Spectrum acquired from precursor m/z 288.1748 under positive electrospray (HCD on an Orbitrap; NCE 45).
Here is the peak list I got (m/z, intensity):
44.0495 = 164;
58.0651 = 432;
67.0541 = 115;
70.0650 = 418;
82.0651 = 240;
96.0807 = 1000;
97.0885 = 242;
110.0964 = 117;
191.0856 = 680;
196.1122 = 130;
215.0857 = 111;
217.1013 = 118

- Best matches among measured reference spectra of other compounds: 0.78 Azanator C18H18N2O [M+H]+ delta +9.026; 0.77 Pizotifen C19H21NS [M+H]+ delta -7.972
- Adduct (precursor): [M+H]+
- Formula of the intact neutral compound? C21H21N
- Top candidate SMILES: CN1CCC(=C2c3ccccc3C=Cc3ccccc32)CC1
- Name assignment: Cyproheptadine
